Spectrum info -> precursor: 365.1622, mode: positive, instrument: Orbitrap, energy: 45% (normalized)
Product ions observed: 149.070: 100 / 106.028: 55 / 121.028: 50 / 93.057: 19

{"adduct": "[M+Na]+", "formula": "C15H26N4O3S", "smiles": "CCn1cc(S(=O)(=O)N2CCCN(C(=O)C(C)C)CC2)nc1C"}
